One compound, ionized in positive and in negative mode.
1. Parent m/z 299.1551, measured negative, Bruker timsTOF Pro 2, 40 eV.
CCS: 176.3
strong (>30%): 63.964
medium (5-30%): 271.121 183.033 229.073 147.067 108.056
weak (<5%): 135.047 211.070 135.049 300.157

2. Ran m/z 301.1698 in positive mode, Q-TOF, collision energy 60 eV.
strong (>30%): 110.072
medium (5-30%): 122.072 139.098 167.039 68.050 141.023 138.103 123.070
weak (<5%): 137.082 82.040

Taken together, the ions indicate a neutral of 300.1624 from 299.1551 as [M-H]-, 300.1625 from 301.1698 as [M+H]+.
Which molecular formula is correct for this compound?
C13H24N4O2S
Dominant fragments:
from the [M+H]+ precursor, 167.039 C6H7N4S+, 141.023 C4H5N4S+, 139.098 C6H11N4+, 122.072 C6H8N3+, 110.072 C5H8N3+
Structure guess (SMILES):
CCC(CC)S(=O)(=O)NCc1nnc(C2CCC2)n1C
Any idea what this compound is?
N-[(5-cyclobutyl-4-methyl-4H-1,2,4-triazol-3-yl)methyl]pentane-3-sulfonamide
